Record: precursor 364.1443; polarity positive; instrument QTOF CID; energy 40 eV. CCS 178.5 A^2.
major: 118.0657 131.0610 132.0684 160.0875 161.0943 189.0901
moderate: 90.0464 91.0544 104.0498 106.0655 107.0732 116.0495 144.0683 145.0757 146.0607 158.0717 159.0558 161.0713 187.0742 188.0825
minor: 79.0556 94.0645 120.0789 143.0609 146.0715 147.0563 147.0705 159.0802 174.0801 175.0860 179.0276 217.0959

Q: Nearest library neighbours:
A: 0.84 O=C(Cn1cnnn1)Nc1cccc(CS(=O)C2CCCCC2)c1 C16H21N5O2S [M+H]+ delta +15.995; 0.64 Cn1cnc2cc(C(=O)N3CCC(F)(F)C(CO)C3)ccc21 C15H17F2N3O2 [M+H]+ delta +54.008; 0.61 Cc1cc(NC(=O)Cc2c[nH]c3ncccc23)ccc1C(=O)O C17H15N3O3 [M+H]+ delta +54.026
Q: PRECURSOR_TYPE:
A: [M+H]+
Q: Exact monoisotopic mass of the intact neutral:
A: 363.1365
Q: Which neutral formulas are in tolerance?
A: C10H27Cl2N7OS (-1.3 ppm), C16H21N5O3S (+1.4 ppm), C17H22N3O4P (+6.1 ppm), C10H26ClN5O5S (+7.5 ppm); 84 CHNOPSFCl formulas within 10 ppm
Q: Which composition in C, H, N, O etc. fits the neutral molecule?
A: C16H21N5O3S
Q: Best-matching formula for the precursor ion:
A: C16H22N5O3S+
Q: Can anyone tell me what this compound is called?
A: N-{3-[(cyclohexanesulfonyl)methyl]phenyl}-2-(1H-1,2,3,4-tetrazol-1-yl)acetamide
Q: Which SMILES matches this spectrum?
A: O=C(Cn1cnnn1)Nc1cccc(CS(=O)(=O)C2CCCCC2)c1
